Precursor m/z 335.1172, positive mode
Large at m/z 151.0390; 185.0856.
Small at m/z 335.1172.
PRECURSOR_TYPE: [M+H]+. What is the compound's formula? C15H18N4O3S. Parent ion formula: C15H19N4O3S+. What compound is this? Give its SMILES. c1(N2CCN(C(=O)c3ccc(OC)cc3O)CC2)nnc(C)s1. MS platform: Orbitrap ID-X. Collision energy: NCE 20%.
